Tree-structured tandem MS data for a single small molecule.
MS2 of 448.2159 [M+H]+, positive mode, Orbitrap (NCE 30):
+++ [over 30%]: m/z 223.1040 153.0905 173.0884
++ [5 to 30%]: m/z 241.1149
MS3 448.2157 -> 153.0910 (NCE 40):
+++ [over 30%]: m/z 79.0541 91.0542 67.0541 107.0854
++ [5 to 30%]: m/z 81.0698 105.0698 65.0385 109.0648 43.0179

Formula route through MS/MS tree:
C22H28F2N5O3+ -(C13H15F2N5O)-> C9H13O2+
{"formula": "C22H27F2N5O3", "smiles": "CC(F)(F)c1ccc(Cn2cc(CCNC(=O)C34CCC(C(=O)O)(CC3)CC4)nn2)nc1"}
